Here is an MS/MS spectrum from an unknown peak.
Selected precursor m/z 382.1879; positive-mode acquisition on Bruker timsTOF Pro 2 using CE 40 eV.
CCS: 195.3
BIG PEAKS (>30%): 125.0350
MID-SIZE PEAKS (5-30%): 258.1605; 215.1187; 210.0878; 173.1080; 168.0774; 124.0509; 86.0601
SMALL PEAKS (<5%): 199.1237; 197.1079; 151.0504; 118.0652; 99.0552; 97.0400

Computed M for [M+H]+: 382.1879 - 1.0073 = 381.1806
Even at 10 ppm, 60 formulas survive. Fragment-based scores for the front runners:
C20H23N5O3 +1.4 ppm, 100%
C17H24FN5O4 -1.6 ppm, 100%
C18H28N3O4P -2.9 ppm, 100%
C15H24ClN9O +3.6 ppm, 100%
C14H24N9O2P +4.1 ppm, 100%
Tied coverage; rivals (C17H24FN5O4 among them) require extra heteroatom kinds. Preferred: C20H23N5O3, +1.4 ppm, RDBE 12.
What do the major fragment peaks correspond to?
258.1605 C15H20N3O+, loss of C5H4N2O2
215.1187 C13H15N2O+, loss of C7H9N3O2
210.0878 C9H12N3O3+, loss of C11H12N2
173.1080 C11H13N2+, loss of C9H11N3O3
168.0774 C7H10N3O2+, loss of C13H14N2O
151.0504 C7H7N2O2+, loss of C13H17N3O
125.0350 C5H5N2O2+, loss of C15H19N3O
124.0509 C5H6N3O+, loss of C15H18N2O2
86.0601 C4H8NO+, loss of C16H16N4O2
The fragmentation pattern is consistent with n1c(C)c(C2COCCN2C(=O)c2[nH]nc(C)c2O)c(C)n1-c1ccccc1, formula C20H23N5O3.
